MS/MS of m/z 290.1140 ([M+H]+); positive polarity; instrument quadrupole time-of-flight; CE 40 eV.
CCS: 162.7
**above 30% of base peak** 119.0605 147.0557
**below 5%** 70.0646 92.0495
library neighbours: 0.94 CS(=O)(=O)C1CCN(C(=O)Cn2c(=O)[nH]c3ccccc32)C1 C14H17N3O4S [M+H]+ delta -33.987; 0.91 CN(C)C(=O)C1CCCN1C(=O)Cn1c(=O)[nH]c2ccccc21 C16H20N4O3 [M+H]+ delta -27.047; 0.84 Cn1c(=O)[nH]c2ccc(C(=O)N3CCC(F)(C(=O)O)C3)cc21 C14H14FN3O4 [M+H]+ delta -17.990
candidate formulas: C14H15N3O4 (+1.6 ppm), C8H21Cl2N5O2 (-1.8 ppm), C11H22ClF2NOS (-4.0 ppm), C7H20FN5O2S2 (+8.6 ppm); 32 CHNOPSFCl formulas within 10 ppm
formula: C14H15N3O4
smiles: O=C(O)CN(C(=O)Cn1c(=O)[nH]c2ccccc21)C1CC1
name: 2-[N-cyclopropyl-2-(2-oxo-2,3-dihydro-1H-1,3-benzodiazol-1-yl)acetamido]acetic acid
